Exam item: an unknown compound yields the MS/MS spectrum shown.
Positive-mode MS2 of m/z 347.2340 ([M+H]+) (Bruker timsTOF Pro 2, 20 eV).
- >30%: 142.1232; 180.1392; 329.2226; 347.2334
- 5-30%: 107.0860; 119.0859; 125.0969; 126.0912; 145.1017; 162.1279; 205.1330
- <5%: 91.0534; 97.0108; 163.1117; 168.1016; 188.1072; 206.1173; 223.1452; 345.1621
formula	C20H30N2O3
groups	alcohol; urea; benzene ring
smiles	CC(O)CC(CNC(=O)NC1CCCC2OCCC12)c1ccccc1
name	1-(4-hydroxy-2-phenylpentyl)-3-(octahydro-1-benzofuran-4-yl)urea
